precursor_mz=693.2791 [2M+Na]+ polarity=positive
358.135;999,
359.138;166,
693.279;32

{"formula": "C17H19F2N3O2", "instrument": "Bruker timsTOF Pro 2", "collision_energy": "stepped 20/40/60 eV", "ccs": "253.3"}
